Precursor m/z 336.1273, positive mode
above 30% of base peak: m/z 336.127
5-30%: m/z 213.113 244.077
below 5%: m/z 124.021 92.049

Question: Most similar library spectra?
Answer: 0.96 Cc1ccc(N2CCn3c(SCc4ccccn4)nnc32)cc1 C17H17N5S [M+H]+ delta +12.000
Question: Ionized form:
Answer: [M+H]+
Question: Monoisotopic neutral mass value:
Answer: 335.1205
Question: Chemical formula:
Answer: C18H17N5S
Question: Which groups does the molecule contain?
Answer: thioether; benzene ring; pyridine; indole
Question: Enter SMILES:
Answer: c12ccccc1c(-c1nnc(SCc3cccnc3)n1CC)c[nH]2
Question: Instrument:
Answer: Orbitrap ID-X
Question: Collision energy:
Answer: NCE 20%
